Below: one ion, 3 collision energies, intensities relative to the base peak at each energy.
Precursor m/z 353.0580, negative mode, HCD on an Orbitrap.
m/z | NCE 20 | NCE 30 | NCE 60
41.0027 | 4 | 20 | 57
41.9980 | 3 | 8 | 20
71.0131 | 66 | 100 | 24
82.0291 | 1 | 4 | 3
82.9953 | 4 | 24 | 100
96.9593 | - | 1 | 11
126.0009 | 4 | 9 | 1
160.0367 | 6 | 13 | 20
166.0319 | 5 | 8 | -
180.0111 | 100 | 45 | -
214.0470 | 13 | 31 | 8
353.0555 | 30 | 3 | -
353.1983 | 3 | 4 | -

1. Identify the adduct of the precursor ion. [M-H]-
2. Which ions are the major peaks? 41.9980 CNO-, 41.0027 C2HO-
3. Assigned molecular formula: C16H13F3N2O2S
4. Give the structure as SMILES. O=C(Nc1ccccc1C(F)(F)F)C1CN(C(=O)c2cccs2)C1
